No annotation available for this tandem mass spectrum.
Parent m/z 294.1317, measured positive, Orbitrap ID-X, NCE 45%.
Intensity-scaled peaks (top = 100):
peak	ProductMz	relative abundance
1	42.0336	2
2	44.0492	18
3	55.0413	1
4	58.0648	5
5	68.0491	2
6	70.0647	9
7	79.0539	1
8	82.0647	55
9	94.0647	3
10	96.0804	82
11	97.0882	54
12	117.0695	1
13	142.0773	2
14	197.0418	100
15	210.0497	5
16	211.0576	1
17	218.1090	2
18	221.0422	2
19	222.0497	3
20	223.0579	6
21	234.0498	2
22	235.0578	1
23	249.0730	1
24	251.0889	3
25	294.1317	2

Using [M+H]+, the arithmetic 294.1317 - 1.0073 gives 293.1244 Da for M.
Mass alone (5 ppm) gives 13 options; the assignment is C19H19NS, error +2.1 ppm, RDBE 11.
Reading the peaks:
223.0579 C15H11S+, loss of C4H9N
197.0418 C13H9S+, loss of C6H11N
97.0882 C6H11N+, loss of C13H9S
96.0804 C6H10N+, loss of C13H10S
82.0647 C5H8N+, loss of C14H12S
70.0647 C4H8N+, loss of C15H12S
44.0492 C2H6N+, loss of C17H14S
Putative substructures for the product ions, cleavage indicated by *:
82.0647 *CCN(C)CC*
Identity: pimethixene, C19H19NS, structure CN1CCC(=C2c3ccccc3Sc3ccccc32)CC1.
